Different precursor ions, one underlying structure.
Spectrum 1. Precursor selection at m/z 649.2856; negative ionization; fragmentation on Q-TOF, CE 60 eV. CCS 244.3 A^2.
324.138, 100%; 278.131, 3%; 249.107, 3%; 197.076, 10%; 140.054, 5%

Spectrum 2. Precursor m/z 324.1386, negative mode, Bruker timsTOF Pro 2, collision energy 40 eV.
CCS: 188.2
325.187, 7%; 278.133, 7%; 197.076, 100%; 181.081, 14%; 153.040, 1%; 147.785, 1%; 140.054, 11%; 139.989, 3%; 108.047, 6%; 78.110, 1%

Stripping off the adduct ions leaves 325.1464 from 649.2856 as [2M-H]-; 325.1459 from 324.1386 as [M-H]-.
Formula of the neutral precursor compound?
C15H23N3O3S
Determine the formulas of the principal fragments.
from the [2M-H]- precursor, 324.138 C15H22N3O3S-; 249.107 C13H17N2OS-; 197.076 C9H13N2OS-; 140.054 C7H10NS-
SMILES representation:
CC(C)Cc1nc(C(=O)N2CCC(C)(NCC(=O)O)C2)cs1
